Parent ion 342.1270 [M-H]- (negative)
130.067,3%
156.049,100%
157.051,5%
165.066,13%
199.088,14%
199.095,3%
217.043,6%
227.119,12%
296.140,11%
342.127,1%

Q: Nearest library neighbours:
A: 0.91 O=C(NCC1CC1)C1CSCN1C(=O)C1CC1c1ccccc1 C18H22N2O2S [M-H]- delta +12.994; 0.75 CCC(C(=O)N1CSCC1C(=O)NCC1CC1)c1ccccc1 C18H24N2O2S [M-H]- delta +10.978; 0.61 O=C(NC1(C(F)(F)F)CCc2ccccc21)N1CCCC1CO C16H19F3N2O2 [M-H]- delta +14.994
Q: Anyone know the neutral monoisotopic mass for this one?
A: 343.1354
Q: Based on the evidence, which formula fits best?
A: C18H21N3O2S
Q: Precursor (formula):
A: C18H20N3O2S-
Q: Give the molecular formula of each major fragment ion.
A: 296.140 C17H18N3O2-; 217.043 C11H9N2OS-; 199.088 C12H11N2O-; 165.066 C8H9N2O2-; 156.049 C7H10NOS-
Q: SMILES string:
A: Cn1c(C(=O)N2CSCC2C(=O)NCC2CC2)cc2ccccc21
Q: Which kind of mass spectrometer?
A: Bruker timsTOF Pro 2
Q: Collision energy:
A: 20 eV
Q: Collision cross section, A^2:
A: 181.2
